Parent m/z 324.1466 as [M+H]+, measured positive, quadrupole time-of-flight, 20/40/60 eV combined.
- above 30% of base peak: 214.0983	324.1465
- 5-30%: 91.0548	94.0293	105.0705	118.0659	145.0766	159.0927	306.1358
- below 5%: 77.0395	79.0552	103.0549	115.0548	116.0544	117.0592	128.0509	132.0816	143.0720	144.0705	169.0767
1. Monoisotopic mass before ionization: 323.1382
2. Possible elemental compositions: C12H20F3N5S (+0.5 ppm), C14H26FNO2S2 (+1.3 ppm), C17H17N5O2 (+3.4 ppm), C9H21N7O4S (+5.4 ppm); 33 CHNOPSFCl formulas within 10 ppm
3. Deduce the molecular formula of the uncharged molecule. C17H17N5O2
4. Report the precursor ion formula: C17H18N5O2+
5. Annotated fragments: 306.1358 C17H16N5O+, 214.0983 C12H12N3O+, 91.0548 C7H7+
6. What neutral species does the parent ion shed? H2O (water) to 306.1358
7. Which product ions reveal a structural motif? 77.0395 = phenyl
8. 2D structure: Cc1ccc(-n2nc(C)c(C(=O)Nc3ncccc3O)n2)c(C)c1
